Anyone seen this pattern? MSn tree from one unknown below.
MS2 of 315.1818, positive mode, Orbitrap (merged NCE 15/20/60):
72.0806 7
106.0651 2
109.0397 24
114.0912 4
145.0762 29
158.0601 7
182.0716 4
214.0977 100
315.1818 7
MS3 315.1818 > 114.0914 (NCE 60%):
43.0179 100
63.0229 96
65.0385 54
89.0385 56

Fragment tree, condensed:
C17H23N4O2+ -(C11H11N3O)-> C6H12NO+
Question: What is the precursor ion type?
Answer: [M+H]+
Question: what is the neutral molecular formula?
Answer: C17H22N4O2
Question: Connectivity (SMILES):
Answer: COc1ccnc(Nc2ccc(CN(C(C)=O)C(C)C)cc2)n1
Question: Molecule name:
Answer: N-({4-[(4-methoxypyrimidin-2-yl)amino]phenyl}methyl)-N-(propan-2-yl)acetamide
